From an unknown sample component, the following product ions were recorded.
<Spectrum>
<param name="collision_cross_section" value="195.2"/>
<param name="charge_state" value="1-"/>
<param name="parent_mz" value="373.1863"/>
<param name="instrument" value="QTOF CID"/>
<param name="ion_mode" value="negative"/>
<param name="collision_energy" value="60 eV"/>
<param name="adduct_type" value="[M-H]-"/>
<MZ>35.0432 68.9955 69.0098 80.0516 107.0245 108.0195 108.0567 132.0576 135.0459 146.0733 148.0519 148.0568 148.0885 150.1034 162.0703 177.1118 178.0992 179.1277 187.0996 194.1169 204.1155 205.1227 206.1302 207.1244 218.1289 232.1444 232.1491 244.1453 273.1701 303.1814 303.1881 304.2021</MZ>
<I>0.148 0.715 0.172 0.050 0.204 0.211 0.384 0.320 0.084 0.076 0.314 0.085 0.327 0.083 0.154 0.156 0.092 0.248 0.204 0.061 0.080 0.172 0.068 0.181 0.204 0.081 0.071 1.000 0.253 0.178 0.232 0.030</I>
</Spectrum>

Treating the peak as [M-H]- leaves a neutral of 373.1863 + 1.0073 = 374.1936 Da.
formula_candidates=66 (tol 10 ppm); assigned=C17H25F3N4O2; error=+1.6 ppm; rdbe=6
Sub-formulas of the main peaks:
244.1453 C14H18N3O-, loss of C3H6F3NO
148.0885 C8H10N3-, loss of C9H14F3NO2
148.0519 C7H6N3O-, loss of C10H18F3NO
108.0567 C5H6N3-, loss of C12H18F3NO2
68.9955 CF3-, loss of C16H24N4O2
Which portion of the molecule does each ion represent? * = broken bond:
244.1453 *CCCC(C*)c1n[nH]cc1NC(=O)C1CCCC1
148.0885 *c1c[nH]nc1C1CCCN(*)C1
68.9955 *C(F)(F)F
Taken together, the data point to N-{3-[1-(3,3,3-trifluoro-2-hydroxypropyl)piperidin-3-yl]-1H-pyrazol-4-yl}cyclopentanecarboxamide (C17H25F3N4O2; O=C(Nc1c[nH]nc1C1CCCN(CC(O)C(F)(F)F)C1)C1CCCC1).
Stereochemistry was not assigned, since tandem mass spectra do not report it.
